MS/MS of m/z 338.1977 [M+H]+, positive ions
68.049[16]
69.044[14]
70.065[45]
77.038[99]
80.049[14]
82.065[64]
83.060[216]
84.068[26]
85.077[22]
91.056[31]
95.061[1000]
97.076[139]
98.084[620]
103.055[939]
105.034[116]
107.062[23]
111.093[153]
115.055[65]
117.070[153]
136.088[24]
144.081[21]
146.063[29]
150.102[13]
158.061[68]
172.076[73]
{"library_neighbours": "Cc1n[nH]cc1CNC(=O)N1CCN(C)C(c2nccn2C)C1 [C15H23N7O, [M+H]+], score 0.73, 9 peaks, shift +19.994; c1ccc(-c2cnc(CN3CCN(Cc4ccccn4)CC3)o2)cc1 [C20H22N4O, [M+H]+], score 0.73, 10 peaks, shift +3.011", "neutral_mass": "337.1903", "formula": "C19H23N5O", "fragments": "98.084 C5H10N2+, 95.061 C5H7N2+, 83.060 C4H7N2+", "smiles": "Cn1ccnc1CN1CCN(Cc2ncc(-c3ccccc3)o2)CC1", "instrument": "Bruker timsTOF Pro 2", "collision_energy": "60 eV", "ccs": "183.2"}
